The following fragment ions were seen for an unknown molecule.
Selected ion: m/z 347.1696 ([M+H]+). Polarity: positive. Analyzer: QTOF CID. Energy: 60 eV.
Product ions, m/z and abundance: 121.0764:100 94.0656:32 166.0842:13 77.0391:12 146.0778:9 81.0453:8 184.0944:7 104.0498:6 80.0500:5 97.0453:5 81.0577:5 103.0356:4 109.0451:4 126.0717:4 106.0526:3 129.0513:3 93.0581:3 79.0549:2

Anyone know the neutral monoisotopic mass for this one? 346.1617. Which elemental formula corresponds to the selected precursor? C15H22F3N4O2+. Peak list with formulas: 184.0944 C7H13F3NO+, 166.0842 C7H11F3N+, 146.0778 C7H10F2N+, 121.0764 C7H9N2+, 104.0498 C7H6N+, 94.0656 C6H8N+, 81.0453 C4H5N2+, 80.0500 C5H6N+. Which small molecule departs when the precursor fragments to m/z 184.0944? C8H9N3O. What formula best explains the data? C15H21F3N4O2. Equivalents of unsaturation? 6. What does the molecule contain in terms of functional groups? alcohol, urea, pyrazole, trifluoromethyl. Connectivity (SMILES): O=C(NC1CCCc2cn[nH]c21)N1CCCC(O)(C(F)(F)F)CC1.
